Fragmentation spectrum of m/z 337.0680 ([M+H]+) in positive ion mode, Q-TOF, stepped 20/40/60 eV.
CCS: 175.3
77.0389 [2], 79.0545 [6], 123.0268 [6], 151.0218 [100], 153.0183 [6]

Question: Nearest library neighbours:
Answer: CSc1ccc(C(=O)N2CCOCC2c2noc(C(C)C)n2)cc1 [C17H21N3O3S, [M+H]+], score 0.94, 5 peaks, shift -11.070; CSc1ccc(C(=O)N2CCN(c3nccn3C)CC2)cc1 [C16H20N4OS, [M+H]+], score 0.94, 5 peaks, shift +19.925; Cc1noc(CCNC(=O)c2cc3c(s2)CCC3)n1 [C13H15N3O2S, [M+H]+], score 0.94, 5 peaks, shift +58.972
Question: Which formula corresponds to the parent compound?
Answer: C15H16N2O3S2
Question: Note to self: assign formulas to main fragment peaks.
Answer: 151.0218 C8H7OS+; 123.0268 C7H7S+; 79.0545 C6H7+
Question: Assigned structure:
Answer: CS(=O)(=O)Nc1ccccc1NC(=O)c1cc2c(s1)CCC2
